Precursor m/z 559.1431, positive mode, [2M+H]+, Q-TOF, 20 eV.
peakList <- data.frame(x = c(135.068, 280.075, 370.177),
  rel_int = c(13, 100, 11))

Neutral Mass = 279.0678
Formula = C12H13N3O3S
